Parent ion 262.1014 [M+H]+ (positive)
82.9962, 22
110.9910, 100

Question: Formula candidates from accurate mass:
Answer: C13H15N3OS (+2.1 ppm), C11H17FNO3P (+4.3 ppm), C8H15F4N3S (+7.1 ppm), C14H16NO2P (+8.6 ppm); 23 CHNOPSFCl formulas within 10 ppm
Question: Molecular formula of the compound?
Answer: C13H15N3OS
Question: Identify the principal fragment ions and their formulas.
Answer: 110.9910 C5H3OS+; 82.9962 C4H3S+
Question: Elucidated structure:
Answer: O=C(c1ccsc1)N1CCCC(n2ccnc2)C1
Question: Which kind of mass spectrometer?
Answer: Bruker timsTOF Pro 2
Question: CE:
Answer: 60 eV
Question: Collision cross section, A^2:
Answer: 159.9
